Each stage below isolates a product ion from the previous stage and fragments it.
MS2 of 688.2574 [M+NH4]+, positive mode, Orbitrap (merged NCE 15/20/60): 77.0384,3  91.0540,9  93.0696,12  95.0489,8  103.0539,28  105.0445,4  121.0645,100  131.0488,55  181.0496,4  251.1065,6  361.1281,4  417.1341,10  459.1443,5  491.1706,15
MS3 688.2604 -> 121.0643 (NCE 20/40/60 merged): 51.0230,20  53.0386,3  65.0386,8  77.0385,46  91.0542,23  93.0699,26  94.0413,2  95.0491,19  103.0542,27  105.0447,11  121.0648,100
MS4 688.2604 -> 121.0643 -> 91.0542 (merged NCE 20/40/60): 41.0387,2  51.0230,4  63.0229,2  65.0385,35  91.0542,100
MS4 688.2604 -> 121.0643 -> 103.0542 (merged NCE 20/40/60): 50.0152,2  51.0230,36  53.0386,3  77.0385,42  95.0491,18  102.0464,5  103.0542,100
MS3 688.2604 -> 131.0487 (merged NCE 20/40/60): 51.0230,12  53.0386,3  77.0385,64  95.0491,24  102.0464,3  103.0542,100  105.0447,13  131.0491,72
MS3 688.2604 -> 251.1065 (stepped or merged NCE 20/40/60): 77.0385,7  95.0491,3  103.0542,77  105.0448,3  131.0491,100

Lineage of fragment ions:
C34H42NO14+ -(C26H33NO13)-> C8H9O+ -(CH2O)-> C7H7+
C34H42NO14+ -(C26H33NO13)-> C8H9O+ -(H2O)-> C8H7+
C34H42NO14+ -(C25H35NO13)-> C9H7O+
C34H42NO14+ -(C17H27NO12)-> C17H15O2+
{"formula": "C34H38O14", "smiles": "COC(=O)C1=COC(OC2OC(CO)C(O)C(O)C2O)C(=CCOC(=O)C=Cc2ccccc2)C1CC(=O)OCCc1ccc(O)cc1"}
